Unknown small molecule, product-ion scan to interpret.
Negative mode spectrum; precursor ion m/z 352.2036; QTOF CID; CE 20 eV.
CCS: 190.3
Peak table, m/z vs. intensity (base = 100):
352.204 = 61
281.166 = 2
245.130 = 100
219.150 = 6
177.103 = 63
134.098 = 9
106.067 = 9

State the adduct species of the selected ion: [M-H]-. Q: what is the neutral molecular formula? C21H27N3O2. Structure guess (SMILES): c1ccc(NCC(=O)N(C)CC(=O)Nc2ccc(C)cc2)c(C(C)C)c1.
